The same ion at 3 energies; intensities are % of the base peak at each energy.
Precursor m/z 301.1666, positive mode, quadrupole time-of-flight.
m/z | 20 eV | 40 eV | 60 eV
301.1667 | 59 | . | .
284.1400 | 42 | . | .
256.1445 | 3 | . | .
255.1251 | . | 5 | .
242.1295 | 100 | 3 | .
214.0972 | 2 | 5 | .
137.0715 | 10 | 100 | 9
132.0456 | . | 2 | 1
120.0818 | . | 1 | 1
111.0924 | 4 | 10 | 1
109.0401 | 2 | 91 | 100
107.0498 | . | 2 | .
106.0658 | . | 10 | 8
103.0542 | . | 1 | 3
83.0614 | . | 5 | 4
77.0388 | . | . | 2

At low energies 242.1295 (C14H16N3O+) dominates the spectrum; 109.0401 (C5H5N2O+) does so at high energies.
Adduct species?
[M+H]+
Determine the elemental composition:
C16H20N4O2
Structure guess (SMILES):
CCn1nc(C)cc1C(=O)Nc1ccc(CCC(N)=O)cc1
